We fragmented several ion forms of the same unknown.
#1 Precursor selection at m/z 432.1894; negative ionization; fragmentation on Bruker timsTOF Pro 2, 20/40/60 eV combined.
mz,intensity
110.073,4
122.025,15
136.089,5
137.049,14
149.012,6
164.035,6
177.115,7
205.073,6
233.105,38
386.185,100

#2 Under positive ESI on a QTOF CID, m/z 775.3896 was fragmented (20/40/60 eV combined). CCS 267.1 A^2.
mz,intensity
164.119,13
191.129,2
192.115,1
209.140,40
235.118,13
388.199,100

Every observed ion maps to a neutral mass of 387.1912 from 432.1894 as [M+HCOO]-; 387.1912 from 775.3896 as [2M+H]+.
Based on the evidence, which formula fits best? C19H25N5O4. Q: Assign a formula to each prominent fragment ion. from the [M+HCOO]- precursor, 386.185 C19H24N5O4-, 233.105 C11H13N4O2-, 177.115 C9H13N4-, 164.035 C8H6NO3-, 122.025 C6H4NO2-. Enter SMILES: COc1ccc(NC(=O)NC2CCCN(c3cc(C)nn3C)C2=O)cc1OC.
